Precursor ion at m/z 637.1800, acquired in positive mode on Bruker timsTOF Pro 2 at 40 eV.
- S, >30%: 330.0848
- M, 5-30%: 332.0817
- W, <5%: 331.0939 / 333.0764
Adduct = [2M+Na]+
Formula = C12H14ClN7O
